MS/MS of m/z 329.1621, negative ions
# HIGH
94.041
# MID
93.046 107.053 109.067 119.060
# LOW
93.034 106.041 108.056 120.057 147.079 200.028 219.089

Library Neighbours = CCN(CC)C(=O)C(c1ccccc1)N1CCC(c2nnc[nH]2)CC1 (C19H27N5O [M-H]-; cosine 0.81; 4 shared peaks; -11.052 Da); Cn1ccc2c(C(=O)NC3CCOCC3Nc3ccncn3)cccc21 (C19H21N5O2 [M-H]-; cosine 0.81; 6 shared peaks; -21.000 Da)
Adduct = [M-H]-
Formula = C17H22N4O3
Precursor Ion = C17H21N4O3-
Fragments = 119.060 C7H7N2-; 109.067 C7H9O-; 106.041 C5H4N3-; 94.041 C4H4N3-; 93.046 C5H5N2-
Smiles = CCc1cc(C)c(C(=O)NC2CCOCC2Nc2ccncn2)o1
Name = 5-ethyl-3-methyl-N-[(3S,4S)-3-[(pyrimidin-4-yl)amino]oxan-4-yl]furan-2-carboxamide
Instrument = Bruker timsTOF Pro 2
Collision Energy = 60 eV
Ccs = 184.9
